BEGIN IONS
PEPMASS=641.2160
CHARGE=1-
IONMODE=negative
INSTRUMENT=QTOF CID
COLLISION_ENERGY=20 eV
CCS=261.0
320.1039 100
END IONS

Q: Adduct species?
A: [2M-H]-
Q: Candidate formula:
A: C18H15N3O3
